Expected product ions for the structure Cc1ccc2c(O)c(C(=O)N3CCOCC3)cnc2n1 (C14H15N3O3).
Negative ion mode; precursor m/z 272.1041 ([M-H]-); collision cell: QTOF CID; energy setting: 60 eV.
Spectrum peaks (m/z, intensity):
115.0304:789 129.0436:25 130.0539:999 157.0420:45 158.0469:149 159.0567:885 184.0521:87
